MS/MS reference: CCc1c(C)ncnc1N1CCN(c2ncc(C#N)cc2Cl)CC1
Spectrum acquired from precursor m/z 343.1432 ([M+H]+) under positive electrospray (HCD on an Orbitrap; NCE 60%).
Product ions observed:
92.0495 41 C6H6N+
109.0761 54 C6H9N2+
120.0808 87
122.0839 37 C7H10N2+
123.0918 74 C7H11N2+
134.0714 539 C7H8N3+
135.0918 56 C8H11N2+
136.0870 125 C7H10N3+
136.0996 40
137.1075 168
148.0870 120 C8H10N3+
149.0948 218 C8H11N3+
153.0215 79 C7H6ClN2+
155.0008 108
164.0012 50 C7H3ClN3+
164.1184 999 C9H14N3+
170.0715 54 C10H8N3+
180.0325 436 C8H7ClN3+
191.0247 42 C9H6ClN3+
206.0482 661 C10H9ClN3+
